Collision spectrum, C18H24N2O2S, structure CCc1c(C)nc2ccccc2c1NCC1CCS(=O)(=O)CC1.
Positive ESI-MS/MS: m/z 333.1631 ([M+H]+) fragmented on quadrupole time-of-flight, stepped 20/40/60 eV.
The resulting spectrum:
big peaks: [333.1635]
mid-size peaks: [81.0699, 172.0999, 185.1080, 187.1236, 199.1235]
small peaks: [79.0543, 147.0478, 157.0816, 158.0854, 170.0947, 171.0947]
